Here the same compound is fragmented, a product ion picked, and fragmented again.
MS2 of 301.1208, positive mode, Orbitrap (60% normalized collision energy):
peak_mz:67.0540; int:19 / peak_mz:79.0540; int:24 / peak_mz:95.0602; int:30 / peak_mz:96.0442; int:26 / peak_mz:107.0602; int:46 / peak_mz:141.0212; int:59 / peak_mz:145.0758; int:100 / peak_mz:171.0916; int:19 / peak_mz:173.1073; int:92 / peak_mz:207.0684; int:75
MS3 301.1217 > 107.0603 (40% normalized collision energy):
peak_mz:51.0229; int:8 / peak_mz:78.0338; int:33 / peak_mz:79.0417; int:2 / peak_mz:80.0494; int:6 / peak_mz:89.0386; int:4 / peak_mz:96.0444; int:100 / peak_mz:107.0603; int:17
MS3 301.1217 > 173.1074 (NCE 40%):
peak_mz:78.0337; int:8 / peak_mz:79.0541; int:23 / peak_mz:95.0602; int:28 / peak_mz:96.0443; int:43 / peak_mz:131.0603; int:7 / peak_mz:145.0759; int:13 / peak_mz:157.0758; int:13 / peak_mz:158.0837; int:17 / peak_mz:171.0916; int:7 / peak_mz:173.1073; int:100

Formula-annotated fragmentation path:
C16H18ClN4+ -(C10H11ClN2)-> C6H7N2+
C16H18ClN4+ -(C5H5ClN2)-> C11H13N2+
1. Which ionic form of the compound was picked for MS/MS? [M+H]+
2. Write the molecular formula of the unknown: C16H17ClN4
3. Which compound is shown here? 3-chloro-4-[5-(pyridin-2-yl)-octahydropyrrolo[3,4-b]pyrrol-1-yl]pyridine
4. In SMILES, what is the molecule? Clc1cnccc1N1CCC2CN(c3ccccn3)CC21
